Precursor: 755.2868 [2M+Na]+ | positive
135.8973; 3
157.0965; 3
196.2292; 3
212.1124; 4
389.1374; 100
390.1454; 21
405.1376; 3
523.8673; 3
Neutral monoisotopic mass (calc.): 366.1492
Top-ranked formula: C20H19FN4O2
Please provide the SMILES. O=C(CCn1cnc2ccccc2c1=O)Nc1ccc2c(c1F)CCNC2
Which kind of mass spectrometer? Bruker timsTOF Pro 2
CE: 20 eV
Collision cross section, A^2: 261.5
